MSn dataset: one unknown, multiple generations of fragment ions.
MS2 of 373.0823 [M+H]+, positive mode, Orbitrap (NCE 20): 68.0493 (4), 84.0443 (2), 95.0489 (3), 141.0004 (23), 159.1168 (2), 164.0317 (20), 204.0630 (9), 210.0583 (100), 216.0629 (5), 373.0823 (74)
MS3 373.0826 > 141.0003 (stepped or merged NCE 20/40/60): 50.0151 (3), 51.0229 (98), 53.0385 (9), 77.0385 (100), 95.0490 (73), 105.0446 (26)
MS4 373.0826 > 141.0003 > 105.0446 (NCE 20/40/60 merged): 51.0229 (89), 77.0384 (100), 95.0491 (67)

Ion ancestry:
C16H16F3N2O3S+ -(C10H11F3N2O)-> C6H5O2S+
{"formula": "C16H15F3N2O3S", "smiles": "C1CN(S(=O)(=O)c2ccccc2)CC1Oc1cc(C(F)(F)F)ccn1"}
